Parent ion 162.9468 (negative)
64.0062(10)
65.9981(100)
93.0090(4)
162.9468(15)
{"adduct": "[M-H]-", "candidate_formulas": "C3H2ClN2O2P (-1.0 ppm), C4H2Cl2N2O (-2.1 ppm)", "formula": "C4H2Cl2N2O", "precursor_ion": "C4HCl2N2O-", "name": "3,6-Dichloropyridazin-4-ol", "smiles": "O=c1cc(Cl)[nH]nc1Cl", "instrument": "Orbitrap ID-X", "collision_energy": "45% (normalized)"}
